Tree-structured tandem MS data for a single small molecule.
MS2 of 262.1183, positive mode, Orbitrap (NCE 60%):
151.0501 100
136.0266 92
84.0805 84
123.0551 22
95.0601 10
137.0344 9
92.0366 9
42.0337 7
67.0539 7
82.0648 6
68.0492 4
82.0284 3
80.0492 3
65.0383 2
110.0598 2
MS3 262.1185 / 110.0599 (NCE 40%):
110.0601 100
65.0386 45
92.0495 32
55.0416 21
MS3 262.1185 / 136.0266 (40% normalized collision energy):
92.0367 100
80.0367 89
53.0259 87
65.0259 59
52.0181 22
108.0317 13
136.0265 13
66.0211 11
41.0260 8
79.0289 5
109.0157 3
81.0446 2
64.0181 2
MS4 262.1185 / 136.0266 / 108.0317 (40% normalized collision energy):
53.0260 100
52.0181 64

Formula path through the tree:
C13H16N3O3+, minus C7H8N2O2 gives C6H8NO+
C13H16N3O3+, minus C7H12NO gives C6H4N2O2+, minus CO gives C5H4N2O+
Question: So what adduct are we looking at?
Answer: [M+H]+
Question: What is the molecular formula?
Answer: C13H15N3O3
Question: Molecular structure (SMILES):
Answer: COc1ncccc1N1C(=O)N2CCCC2(C)C1=O
